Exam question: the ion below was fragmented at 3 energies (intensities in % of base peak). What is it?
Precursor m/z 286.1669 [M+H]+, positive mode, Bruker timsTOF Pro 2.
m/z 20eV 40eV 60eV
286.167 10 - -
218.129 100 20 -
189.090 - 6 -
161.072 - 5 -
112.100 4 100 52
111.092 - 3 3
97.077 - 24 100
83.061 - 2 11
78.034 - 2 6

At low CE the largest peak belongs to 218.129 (C12H16N3O+); by high CE, 97.077 (C5H9N2+) is largest.
- Assign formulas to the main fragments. 218.129 C12H16N3O+, 112.100 C6H12N2+, 97.077 C5H9N2+, 83.061 C4H7N2+
- Neutral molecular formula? C15H19N5O
- Annotation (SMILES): CCN1CCN(C(=O)c2ccccn2)CC1c1ncc[nH]1
